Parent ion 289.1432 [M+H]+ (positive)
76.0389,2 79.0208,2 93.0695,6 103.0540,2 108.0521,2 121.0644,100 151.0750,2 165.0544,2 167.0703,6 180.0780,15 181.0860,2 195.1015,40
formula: C17H20O4
fragments: 195.1015 C11H15O3+; 180.0780 C10H12O3+; 121.0644 C8H9O+
diagnostic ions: 121.0644 = methoxybenzyl
class: Phenylpropanoids and polyketides > Stilbenes
np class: Shikimates and Phenylpropanoids; Stilbenoids
smiles: COc1cc(CCc2ccccc2O)cc(OC)c1OC
name: Batatasin V
instrument: Orbitrap ID-X
collision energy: NCE 30
